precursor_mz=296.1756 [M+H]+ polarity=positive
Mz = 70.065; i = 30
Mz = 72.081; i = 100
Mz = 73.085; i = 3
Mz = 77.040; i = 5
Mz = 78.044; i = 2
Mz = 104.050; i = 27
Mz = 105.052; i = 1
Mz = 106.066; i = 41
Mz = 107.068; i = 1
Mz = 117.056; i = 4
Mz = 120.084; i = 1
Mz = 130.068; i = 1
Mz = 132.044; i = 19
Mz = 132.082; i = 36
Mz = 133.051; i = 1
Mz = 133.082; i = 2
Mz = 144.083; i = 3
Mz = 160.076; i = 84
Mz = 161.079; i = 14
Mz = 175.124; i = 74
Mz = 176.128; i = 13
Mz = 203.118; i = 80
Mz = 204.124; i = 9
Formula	C18H21N3O
Precursor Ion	C18H22N3O+
Fragments	203.118 C12H15N2O+, 160.076 C10H10NO+, 72.081 C4H10N+
Diagnostic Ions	77.040 = phenyl; 70.065 = pyrrolinium (proline/pyrrolidine immonium)
Groups	lactam; tertiary amine; benzene ring; pyridine
Name	3-{methyl[2-(pyridin-4-yl)ethyl]amino}-1-phenylpyrrolidin-2-one
Smiles	CN(CCc1ccncc1)C1CCN(c2ccccc2)C1=O
Instrument	Bruker timsTOF Pro 2
Collision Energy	40 eV
Ccs	166.0
